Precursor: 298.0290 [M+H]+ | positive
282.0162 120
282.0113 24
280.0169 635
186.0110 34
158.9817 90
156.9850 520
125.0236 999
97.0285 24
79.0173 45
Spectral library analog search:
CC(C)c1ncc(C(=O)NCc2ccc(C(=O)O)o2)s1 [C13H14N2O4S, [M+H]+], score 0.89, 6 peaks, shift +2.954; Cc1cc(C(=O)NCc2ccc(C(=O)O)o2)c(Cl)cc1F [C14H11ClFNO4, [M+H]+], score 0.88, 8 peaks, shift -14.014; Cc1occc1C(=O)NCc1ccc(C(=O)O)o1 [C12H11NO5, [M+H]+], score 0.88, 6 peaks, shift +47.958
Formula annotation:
C13H9ClFNO4
Formula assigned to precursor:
C13H10ClFNO4+
Compound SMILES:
O=C(O)c1ccc(CNC(=O)c2cccc(F)c2Cl)o1
MS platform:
Bruker timsTOF Pro 2
Collision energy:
20 eV
Collision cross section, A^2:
161.0
